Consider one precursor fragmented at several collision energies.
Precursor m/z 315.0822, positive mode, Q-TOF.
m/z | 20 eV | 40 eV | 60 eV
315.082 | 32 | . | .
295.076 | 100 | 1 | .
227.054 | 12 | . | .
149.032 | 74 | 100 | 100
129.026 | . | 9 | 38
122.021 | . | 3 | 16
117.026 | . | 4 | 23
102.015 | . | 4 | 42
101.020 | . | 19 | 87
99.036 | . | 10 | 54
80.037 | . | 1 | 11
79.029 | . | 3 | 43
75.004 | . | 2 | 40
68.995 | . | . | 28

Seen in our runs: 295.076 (C11H9F2N6O2+) tops the low-energy scan, 149.032 (C5H4F3N2+) tops the high-energy scan.
Ion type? [M+H]+. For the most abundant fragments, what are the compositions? 295.076 C11H9F2N6O2+; 149.032 C5H4F3N2+; 129.026 C5H3F2N2+; 117.026 C4H3F2N2+; 102.015 C4H2F2N+; 99.036 C4H4FN2+; 80.037 C4H4N2+; 79.029 C4H3N2+. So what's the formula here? C11H9F3N6O2. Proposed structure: Cc1nc(Cc2noc(Cn3ccc(C(F)(F)F)n3)n2)no1.
